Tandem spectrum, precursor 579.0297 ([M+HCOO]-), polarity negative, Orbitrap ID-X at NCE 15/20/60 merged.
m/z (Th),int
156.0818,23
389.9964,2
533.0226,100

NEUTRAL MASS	534.0316
FORMULA	C25H18Cl3FN2O4
FRAGMENTS	533.0226 C25H17Cl3FN2O4-; 156.0818 C11H10N-
NEUTRAL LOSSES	CH2O2 (formic acid from the adduct) to 533.0226
SMILES	Cc1cn(C(=O)c2c(-c3c(Cl)cc(Cl)cc3Cl)noc2C(C)(C)F)c2cccc(C=CC(=O)O)c12
NAME	Safusidenib
